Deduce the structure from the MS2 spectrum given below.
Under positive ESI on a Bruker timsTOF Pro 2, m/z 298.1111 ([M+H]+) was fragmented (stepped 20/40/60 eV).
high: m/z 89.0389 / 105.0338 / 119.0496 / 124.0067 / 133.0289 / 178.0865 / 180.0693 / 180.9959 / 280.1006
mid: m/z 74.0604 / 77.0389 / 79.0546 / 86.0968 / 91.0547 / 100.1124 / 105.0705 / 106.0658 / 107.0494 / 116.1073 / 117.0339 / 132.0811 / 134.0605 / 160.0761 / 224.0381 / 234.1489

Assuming [M+H]+, what neutral mass results? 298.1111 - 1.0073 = 297.1038 Da.
Formula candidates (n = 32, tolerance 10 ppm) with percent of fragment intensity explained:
C12H13F2N5O2 +0.3 ppm, 91%
C14H19NO4S +1.2 ppm, 100%
C13H17FN3O2P -1.4 ppm, 87%
C14H17ClFN3O -2.0 ppm, 81%
C14H16FNO5 +8.7 ppm, 69%
On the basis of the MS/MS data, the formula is C14H19NO4S (+1.2 ppm; 6 rings and double bonds).
Peak-by-peak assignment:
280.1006 C14H18NO3S+, loss of water (H2O)
180.9959 C8H5O3S+, loss of C6H15NO
180.0693 C6H14NO3S+, loss of C8H6O
124.0067 C2H6NO3S+, loss of C12H14O
119.0496 C8H7O+, loss of C6H13NO3S
89.0389 C7H5+, loss of C7H15NO4S
77.0389 C6H5+, loss of C8H15NO4S; phenyl
Pieces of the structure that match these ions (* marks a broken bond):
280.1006 *CCN(CCCC)S(=O)(=O)c1cc2ccccc2o1
180.9959 *S(=O)(=O)c1cc2ccccc2o1
180.0693 *S(=O)(=O)N(CCO)CCCC
124.0067 *N(CCO)S(*)(=O)=O
Taken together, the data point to N-butyl-N-(2-hydroxyethyl)-1-benzofuran-2-sulfonamide (C14H19NO4S; CCCCN(CCO)S(=O)(=O)c1cc2ccccc2o1).
